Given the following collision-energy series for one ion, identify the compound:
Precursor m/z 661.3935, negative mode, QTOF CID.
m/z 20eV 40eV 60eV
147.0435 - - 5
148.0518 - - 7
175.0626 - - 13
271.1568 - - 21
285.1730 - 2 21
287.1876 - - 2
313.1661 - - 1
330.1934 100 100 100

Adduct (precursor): [2M-H]-
Provide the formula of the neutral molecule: C17H25N5O2
Propose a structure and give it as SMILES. NC(=O)CN(CCC1CCCCC1)Cc1cc(=O)n2nccc2[nH]1
